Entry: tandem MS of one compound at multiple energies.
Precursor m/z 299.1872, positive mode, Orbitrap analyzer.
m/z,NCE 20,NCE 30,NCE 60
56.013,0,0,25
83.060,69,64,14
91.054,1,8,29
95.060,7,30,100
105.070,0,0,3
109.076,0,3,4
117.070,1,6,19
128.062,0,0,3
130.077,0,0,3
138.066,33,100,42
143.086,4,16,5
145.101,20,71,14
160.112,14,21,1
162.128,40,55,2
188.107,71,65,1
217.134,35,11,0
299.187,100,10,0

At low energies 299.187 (C17H23N4O+) dominates the spectrum; 95.060 (C5H7N2+) does so at high energies.
Question: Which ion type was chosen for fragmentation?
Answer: [M+H]+
Question: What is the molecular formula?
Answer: C17H22N4O
Question: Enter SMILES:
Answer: Cn1nccc1CNC(=O)N1CCC(Cc2ccccc2)C1
